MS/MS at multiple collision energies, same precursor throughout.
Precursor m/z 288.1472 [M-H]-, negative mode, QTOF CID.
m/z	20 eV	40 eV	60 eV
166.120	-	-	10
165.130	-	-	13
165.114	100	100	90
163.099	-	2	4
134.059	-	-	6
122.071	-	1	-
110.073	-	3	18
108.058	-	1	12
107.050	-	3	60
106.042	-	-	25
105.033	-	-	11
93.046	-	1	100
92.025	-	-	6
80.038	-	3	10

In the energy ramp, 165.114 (C8H13N4-) starts as the base peak and 93.046 (C5H5N2-) ends as it.
Give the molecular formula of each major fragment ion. 165.114 C8H13N4-; 110.073 C5H8N3-; 108.058 C5H6N3-; 106.042 C5H4N3-; 93.046 C5H5N2-
What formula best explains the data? C14H19N5O2
2D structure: CN1CCN(C(=O)NCc2ccoc2)CC1c1ncc[nH]1
